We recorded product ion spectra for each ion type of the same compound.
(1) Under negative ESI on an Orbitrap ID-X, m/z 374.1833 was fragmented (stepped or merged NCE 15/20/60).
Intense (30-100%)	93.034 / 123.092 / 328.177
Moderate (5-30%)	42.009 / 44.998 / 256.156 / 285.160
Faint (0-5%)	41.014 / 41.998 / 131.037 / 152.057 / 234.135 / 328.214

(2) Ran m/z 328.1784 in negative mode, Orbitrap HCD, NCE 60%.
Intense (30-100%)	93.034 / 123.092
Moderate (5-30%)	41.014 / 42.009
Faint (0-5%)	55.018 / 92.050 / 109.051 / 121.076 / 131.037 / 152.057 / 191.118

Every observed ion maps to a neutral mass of 329.1851 from 374.1833 as [M+HCOO]-, 329.1857 from 328.1784 as [M-H]-.
formula	C17H23N5O2
fragments	from the [M+HCOO]- precursor, 328.177 C17H22N5O2-, 93.034 C6H5O-
smiles	CC(Oc1ccccc1)C(=O)NCc1nnnn1C1CCCCC1
